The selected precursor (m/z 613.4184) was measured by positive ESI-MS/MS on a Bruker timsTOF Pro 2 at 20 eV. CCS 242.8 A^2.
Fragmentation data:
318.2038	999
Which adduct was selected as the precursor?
[2M+Na]+
Elemental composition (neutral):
C17H29NO3
Fragmentation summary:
318.2038 C17H29NNaO3+
